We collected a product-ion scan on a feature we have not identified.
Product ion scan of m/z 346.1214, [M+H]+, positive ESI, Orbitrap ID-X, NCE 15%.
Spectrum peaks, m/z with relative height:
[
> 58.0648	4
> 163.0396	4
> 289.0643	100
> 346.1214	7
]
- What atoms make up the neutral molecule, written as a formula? C17H19N3O3S
- Chemical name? METHYL 4-({5-ETHYL-4H,5H,6H,7H-[1,3]THIAZOLO[5,4-C]PYRIDIN-2-YL}CARBAMOYL)BENZOATE
- Best-matching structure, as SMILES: CCN1CCc2nc(NC(=O)c3ccc(C(=O)OC)cc3)sc2C1
